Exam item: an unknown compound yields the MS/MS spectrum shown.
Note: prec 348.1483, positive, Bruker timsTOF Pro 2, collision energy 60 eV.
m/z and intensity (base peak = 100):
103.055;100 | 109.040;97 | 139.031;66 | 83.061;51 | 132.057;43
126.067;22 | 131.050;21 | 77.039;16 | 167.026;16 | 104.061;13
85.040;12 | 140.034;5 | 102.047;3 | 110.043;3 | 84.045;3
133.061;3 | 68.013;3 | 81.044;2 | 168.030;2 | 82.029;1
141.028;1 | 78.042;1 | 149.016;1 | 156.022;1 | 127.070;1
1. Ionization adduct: [M+H]+
2. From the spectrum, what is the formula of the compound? C18H22ClN3O2
3. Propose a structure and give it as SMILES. Cc1c(C(=O)NC2CCOc3c(Cl)cccc32)cnn1CC(C)C
